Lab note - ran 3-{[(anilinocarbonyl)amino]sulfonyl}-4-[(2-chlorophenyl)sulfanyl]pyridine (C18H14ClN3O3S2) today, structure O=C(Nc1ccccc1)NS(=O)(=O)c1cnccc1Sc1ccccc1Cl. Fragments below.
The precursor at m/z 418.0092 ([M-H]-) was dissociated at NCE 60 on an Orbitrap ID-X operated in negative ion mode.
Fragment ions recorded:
Large, > 30 %: 108.9985; 124.9933; 167.0606; 199.0327. Medium, 5–30 %: 63.9619; 198.0251; 231.0228; 262.9947.
